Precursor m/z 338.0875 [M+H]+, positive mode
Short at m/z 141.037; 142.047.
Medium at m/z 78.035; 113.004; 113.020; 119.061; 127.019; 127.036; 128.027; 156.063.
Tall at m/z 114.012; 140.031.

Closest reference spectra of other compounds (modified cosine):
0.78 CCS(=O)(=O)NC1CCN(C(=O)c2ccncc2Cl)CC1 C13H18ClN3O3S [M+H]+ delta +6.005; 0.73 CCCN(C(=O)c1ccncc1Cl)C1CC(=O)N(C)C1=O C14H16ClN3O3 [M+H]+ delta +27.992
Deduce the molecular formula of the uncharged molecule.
C16H14ClF2N3O
Note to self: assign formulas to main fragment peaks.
156.063 C8H8F2N+, 142.047 C7H6F2N+, 140.031 C7H4F2N+, 127.036 C7H5F2+, 113.020 C6H3F2+
Substructure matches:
amide; aniline nitrogen; benzene ring; pyridine; piperazine; aryl fluoride; aryl chloride
Enter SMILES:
O=C(c1ccncc1Cl)N1CCN(c2cccc(F)c2F)CC1
MS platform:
Bruker timsTOF Pro 2
Collision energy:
60 eV
Collision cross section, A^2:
182.5
